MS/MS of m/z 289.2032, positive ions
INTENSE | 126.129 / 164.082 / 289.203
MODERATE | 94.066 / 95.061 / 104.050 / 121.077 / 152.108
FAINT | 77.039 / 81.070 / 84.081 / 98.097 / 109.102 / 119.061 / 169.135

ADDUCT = [M+H]+
CANDIDATE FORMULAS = C13H25FN4O2 (-0.8 ppm), C16H24N4O (+3.2 ppm), C11H24F4N4 (+7.7 ppm), C9H21FN10 (+8.5 ppm); 9 CHNOPSFCl formulas within 10 ppm
FORMULA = C16H24N4O
GROUPS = urea; piperidine; imidazole
SMILES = O=C(NC1CCc2[nH]cnc2C1)N1CCC2(CCC2)CC1
INSTRUMENT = Bruker timsTOF Pro 2
COLLISION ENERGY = 20/40/60 eV combined
CCS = 178.9
